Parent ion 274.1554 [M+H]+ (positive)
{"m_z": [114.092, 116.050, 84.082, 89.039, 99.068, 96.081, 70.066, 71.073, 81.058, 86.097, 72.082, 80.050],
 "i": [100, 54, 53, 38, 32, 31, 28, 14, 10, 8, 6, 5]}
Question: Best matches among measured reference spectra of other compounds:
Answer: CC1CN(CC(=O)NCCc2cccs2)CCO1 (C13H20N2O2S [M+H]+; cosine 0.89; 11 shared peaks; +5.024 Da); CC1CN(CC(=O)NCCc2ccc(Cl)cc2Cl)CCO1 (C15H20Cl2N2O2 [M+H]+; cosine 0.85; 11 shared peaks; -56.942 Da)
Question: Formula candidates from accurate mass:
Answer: C15H19N3O2 (+1.5 ppm), C10H19F4N3O (+6.2 ppm), C9H21F2N3O4 (-6.9 ppm); 12 CHNOPSFCl formulas within 10 ppm
Question: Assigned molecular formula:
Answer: C15H19N3O2
Question: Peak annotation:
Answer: 116.050 C8H6N+; 114.092 C6H12NO+; 84.082 C5H10N+
Question: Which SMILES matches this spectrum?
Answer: CC1CN(CC(=O)NCc2cccc(C#N)c2)CCO1
Question: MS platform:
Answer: Bruker timsTOF Pro 2
Question: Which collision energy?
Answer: 60 eV
Question: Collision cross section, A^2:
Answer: 172.4
